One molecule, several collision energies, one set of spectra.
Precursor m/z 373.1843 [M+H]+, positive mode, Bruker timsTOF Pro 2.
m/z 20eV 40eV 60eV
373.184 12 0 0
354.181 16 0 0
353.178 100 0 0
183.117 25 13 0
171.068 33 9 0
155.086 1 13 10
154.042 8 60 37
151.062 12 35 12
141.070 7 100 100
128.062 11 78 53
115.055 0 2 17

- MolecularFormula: C20H22F2N4O
- Translate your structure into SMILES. Cn1ncc(NC(=O)NCC(C)(C)c2ccc3ccccc3c2)c1C(F)F
